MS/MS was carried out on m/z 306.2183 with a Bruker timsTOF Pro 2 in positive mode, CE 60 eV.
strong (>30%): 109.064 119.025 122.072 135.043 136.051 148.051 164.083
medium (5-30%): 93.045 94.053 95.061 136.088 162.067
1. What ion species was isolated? [M+H]+
2. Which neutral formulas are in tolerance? C14H28FN3O3 (-1.5 ppm), C17H27N3O2 (+2.3 ppm), C15H32NO3P (-3.1 ppm), C16H32ClNO2 (-3.7 ppm), C12H28ClN7 (+5.1 ppm); 9 CHNOPSFCl formulas within 10 ppm
3. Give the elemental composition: C17H27N3O2
4. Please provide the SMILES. CCN(CC)c1ccc(NC(=O)C2CCOC2C(C)C)cn1
